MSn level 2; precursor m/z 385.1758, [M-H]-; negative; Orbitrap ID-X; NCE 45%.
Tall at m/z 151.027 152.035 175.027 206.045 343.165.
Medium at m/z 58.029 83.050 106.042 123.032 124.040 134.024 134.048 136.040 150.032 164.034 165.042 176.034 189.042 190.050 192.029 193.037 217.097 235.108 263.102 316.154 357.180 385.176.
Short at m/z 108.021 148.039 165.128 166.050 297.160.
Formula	C21H26N2O5
Smiles	COc1ccc(CC(C)(C)NCC(O)c2cc(O)cc3c2OCC(=O)N3)cc1
Name	Olodaterol
